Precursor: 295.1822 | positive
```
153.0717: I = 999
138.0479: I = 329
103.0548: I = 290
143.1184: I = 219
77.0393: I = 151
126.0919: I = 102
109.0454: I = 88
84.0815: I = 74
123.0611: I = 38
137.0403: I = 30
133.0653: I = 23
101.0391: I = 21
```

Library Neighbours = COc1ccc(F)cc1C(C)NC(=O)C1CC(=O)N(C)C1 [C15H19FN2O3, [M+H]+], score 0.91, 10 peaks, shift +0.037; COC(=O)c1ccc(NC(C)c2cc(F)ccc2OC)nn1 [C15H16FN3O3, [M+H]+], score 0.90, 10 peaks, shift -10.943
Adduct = [M+H]+
Formula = C16H23FN2O2
Precursor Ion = C16H24FN2O2+
Fragments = 153.0717 C9H10FO+, 143.1184 C7H15N2O+, 138.0479 C8H7FO+, 126.0919 C7H12NO+, 109.0454 C7H6F+
Smiles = COc1ccc(F)cc1C(C)NC1CCN(C(C)=O)CC1
Instrument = Bruker timsTOF Pro 2
Collision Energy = stepped 20/40/60 eV
Ccs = 169.1
